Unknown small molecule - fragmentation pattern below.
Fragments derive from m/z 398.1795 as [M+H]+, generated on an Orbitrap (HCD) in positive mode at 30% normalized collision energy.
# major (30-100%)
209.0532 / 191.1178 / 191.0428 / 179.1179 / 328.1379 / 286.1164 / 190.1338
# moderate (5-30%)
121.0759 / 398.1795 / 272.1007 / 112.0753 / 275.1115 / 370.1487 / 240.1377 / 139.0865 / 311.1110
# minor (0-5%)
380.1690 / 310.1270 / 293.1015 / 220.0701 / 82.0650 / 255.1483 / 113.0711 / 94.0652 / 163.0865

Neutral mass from [M+H]+: 398.1795 - 1.0073 = 397.1722 Da.
Taking C18H22F3N5O2 from the 45 candidates at 5 ppm (-0.8 ppm error, RDBE 9).
Key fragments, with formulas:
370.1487 C16H19F3N5O2+, loss of ethylene (C2H4)
328.1379 C14H17F3N5O+, loss of C4H6O
286.1164 C13H15F3N3O+, loss of C5H8N2O
272.1007 C12H13F3N3O+, loss of C6H10N2O
191.1178 C11H15N2O+, loss of C7H8F3N3O
191.0428 C7H6F3N2O+, loss of C11H17N3O
190.1338 C11H16N3+, loss of C7H7F3N2O2
179.1179 C10H15N2O+, loss of C8H8F3N3O
121.0759 C7H9N2+, loss of C11H14F3N3O2
Pieces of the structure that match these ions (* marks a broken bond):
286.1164 *C12CCC1CCN2C(=O)c1ccn(CCC(F)(F)F)n1
191.1178 *CCC1CCC1(*)c1nnc(C(C)C)o1
191.0428 *C(=O)c1ccn(CCC(F)(F)F)n1
179.1179 *CC1CCC1(*)c1nnc(C(C)C)o1
Correct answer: FC(F)(F)CCn1ccc(C(=O)N2CCC3CCC32c2nnc(C(C)C)o2)n1 with formula C18H22F3N5O2
